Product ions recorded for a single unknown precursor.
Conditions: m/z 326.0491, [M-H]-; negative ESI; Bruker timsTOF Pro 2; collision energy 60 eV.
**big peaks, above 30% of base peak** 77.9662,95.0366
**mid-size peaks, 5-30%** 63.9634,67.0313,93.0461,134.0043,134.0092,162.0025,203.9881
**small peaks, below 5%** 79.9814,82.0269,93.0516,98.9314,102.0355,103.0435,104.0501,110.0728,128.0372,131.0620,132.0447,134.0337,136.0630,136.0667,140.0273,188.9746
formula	C12H14ClN5O2S
smiles	[nH]1nnc(C2CCN(S(=O)(=O)c3ccc(C)cc3Cl)C2)n1
